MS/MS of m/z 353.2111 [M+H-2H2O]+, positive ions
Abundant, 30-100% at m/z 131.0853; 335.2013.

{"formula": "C23H32O5", "fragments": "335.2013 C23H27O2+, 131.0853 C10H11+", "smiles": "O=C(O)CCCC=CCC1C(O)CC(O)C1C=CC(O)CCc1ccccc1", "name": "Bimatoprost Acid", "instrument": "Orbitrap ID-X", "collision_energy": "NCE 20%"}
